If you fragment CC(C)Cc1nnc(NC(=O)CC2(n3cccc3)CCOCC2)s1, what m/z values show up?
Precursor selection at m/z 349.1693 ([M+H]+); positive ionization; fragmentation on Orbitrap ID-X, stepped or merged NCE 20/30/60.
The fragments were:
- high: 158.0744 [C6H12N3S+], 184.0538 [C7H10N3OS+], 192.1017 [C11H14NO2+]
- mid: 68.0493 [C4H6N+], 84.0807, 141.0482 [C6H9N2S+], 282.1272 [C13H20N3O2S+], 349.1685 [C17H25N4O2S+]
